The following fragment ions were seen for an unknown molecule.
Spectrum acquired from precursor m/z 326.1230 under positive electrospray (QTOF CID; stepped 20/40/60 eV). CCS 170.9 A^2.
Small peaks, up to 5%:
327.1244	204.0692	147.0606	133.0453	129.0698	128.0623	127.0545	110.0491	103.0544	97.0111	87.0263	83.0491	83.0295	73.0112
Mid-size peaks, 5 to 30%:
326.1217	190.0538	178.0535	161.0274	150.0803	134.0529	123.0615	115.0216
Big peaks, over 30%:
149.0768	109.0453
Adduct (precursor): [M+H]+
Elemental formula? C16H20FNO3S
2D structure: CC1(c2cccc(F)c2)CC1NC(=O)C1(C)CCCS1(=O)=O
